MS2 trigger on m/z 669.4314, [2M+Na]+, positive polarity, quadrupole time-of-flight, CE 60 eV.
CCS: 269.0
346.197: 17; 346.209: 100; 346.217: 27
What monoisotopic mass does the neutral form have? 323.2209
State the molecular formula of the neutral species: C17H29N3O3
